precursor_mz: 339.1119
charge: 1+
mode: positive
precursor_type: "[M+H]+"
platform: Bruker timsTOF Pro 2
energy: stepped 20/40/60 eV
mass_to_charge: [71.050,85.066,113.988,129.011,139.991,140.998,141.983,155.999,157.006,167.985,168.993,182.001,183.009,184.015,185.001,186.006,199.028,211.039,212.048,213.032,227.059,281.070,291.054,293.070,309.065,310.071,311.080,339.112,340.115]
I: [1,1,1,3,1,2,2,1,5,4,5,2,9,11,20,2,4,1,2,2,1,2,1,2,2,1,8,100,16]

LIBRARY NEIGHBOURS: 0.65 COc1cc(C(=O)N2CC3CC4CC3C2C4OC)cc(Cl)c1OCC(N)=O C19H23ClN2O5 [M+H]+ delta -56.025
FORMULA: C16H19ClN2O4
RDBE: 8
SMILES: CCOc1c(Cl)cc(-c2nnc(C3CCCOC3)o2)cc1OC
